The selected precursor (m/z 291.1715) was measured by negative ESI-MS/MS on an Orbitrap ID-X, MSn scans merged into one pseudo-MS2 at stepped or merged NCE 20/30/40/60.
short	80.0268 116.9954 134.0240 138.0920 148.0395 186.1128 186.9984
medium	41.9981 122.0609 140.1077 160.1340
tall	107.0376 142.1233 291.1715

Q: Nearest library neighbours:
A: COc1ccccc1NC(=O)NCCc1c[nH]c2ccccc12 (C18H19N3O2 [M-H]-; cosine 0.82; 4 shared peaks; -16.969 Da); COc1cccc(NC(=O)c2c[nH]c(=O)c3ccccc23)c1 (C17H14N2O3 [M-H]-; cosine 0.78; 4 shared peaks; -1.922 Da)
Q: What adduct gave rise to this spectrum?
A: [M-H]-
Q: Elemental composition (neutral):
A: C16H24N2O3
Q: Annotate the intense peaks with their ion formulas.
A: 142.1233 C8H16NO-, 140.1077 C8H14NO-, 122.0609 C7H8NO-, 107.0376 C6H5NO-, 41.9981 CNO-
Q: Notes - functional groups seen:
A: alcohol; methoxy; urea; benzene ring; piperidine
Q: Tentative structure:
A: CCC1(CO)CCN(C(=O)Nc2cccc(OC)c2)CC1
